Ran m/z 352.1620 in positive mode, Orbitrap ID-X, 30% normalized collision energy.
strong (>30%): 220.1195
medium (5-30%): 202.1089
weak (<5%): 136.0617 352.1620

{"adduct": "[M+H]+", "formula": "C15H21N5O5", "neutral_losses": "C5H8O4 (an anhydropentose) to 220.1195", "class": "Nucleosides, nucleotides, and analogues / Purine nucleosides", "name": "N-2-Hydroxycyclopentyladenosine", "smiles": "OCC1OC(n2cnc3c(NC4CCCC4O)ncnc32)C(O)C1O"}
